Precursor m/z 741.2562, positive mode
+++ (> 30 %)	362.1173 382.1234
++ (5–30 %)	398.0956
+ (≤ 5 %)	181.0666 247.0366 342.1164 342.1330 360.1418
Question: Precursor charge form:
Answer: [2M+Na]+
Question: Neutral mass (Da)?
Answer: 359.1333
Question: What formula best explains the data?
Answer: C20H19F2NO3
Question: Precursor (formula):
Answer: C40H38F4N2NaO6+
Question: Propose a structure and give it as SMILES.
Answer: CC1(C)C(CNC(=O)c2ccccc2-c2ccccc2C(=O)O)C1(F)F
Question: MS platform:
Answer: Bruker timsTOF Pro 2
Question: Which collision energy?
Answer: stepped 20/40/60 eV
Question: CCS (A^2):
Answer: 257.0
